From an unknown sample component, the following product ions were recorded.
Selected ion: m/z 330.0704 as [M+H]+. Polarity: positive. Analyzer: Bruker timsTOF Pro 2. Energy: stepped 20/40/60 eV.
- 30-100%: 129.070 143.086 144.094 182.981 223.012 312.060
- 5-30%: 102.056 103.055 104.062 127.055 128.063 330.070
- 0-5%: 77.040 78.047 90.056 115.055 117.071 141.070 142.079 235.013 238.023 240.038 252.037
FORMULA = C14H20BrNO3
SMILES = COCC(=O)NCC(CO)Cc1cccc(Br)c1C
